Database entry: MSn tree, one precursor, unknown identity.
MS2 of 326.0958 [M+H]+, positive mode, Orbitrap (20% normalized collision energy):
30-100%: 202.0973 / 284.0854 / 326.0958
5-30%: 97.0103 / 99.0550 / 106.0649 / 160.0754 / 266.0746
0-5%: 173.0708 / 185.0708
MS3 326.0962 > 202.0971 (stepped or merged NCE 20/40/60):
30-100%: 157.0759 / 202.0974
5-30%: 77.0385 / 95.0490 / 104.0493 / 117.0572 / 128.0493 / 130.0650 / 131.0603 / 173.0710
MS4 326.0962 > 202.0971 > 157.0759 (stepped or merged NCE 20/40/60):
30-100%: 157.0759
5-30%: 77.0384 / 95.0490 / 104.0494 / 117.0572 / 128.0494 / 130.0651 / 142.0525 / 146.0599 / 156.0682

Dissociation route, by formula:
C17H16N3O2S+ -(C6H4OS)-> C11H12N3O+ -(CH3NO)-> C10H9N2+
- Formula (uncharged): C17H15N3O2S
- Can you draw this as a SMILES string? O=C1CC(c2noc(Cc3cccs3)n2)CN1c1ccccc1
